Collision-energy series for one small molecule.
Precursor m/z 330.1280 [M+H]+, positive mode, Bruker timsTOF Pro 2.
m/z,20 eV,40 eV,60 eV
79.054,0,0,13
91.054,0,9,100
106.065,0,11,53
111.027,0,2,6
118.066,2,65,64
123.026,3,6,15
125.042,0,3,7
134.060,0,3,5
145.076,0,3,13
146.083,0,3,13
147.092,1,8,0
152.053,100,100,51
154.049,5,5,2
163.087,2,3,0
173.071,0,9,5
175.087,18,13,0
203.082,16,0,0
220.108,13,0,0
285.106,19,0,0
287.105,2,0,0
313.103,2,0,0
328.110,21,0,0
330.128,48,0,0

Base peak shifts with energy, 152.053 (C8H10NS+) first, then 91.054 (C7H7+) at the top of the ramp.
FORMULA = C17H19N3O2S
SMILES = NC(=O)C(NC(=O)CN1CCc2sccc2C1)c1ccccc1
